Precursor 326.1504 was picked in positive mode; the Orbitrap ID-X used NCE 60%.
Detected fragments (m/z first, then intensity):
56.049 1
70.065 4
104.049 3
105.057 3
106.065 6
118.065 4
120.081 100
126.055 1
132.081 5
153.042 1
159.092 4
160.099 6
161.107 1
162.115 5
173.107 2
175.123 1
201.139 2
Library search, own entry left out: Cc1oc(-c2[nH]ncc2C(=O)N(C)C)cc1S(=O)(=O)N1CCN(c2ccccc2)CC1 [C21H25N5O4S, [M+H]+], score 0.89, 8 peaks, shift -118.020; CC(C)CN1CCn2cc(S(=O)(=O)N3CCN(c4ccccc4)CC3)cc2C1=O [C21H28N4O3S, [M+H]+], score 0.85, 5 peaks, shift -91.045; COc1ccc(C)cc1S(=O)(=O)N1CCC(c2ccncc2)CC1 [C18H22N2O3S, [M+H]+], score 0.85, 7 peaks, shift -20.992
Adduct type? [M+H]+
Possible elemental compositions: C10H21ClFN7O2 (+0.6 ppm), C11H19N9OS (-0.6 ppm), C18H19N3O3 (+1.5 ppm), C17H24ClNO3 (-4.1 ppm); 18 CHNOPSFCl formulas within 5 ppm
What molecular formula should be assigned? C18H19N3O3
Main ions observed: 162.115 C10H14N2+; 160.099 C10H12N2+; 159.092 C10H11N2+; 132.081 C9H10N+; 120.081 C8H10N+; 118.065 C8H8N+; 106.065 C7H8N+; 70.065 C4H8N+
Rings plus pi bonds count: 11
Which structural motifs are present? tertiary amine; aniline nitrogen; nitrile; benzene ring; piperazine
2D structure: N#CCOc1coc(CN2CCN(c3ccccc3)CC2)cc1=O
